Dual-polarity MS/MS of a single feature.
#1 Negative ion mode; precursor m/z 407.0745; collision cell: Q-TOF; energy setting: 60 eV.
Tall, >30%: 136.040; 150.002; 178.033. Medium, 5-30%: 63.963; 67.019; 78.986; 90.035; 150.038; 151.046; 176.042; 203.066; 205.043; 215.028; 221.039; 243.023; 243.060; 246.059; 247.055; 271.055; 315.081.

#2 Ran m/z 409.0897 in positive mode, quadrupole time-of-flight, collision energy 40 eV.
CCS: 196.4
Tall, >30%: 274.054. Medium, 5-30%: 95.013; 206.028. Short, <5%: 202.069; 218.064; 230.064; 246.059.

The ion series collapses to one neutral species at 408.0818 from 407.0745 as [M-H]-, 408.0824 from 409.0897 as [M+H]+.
formula: C18H20N2O5S2
fragments: from the [M-H]- precursor, 271.055 C14H11N2O2S-; 215.028 C11H7N2OS-; 178.033 C9H8NOS-; 150.038 C8H8NS-; 78.986 CH3O2S-
name: N-{3-[(1,1-dioxo-1lambda6-thiolan-3-yl)carbamoyl]-4,5,6,7-tetrahydro-1-benzothiophen-2-yl}furan-2-carboxamide
smiles: O=C(Nc1sc2c(c1C(=O)NC1CCS(=O)(=O)C1)CCCC2)c1ccco1
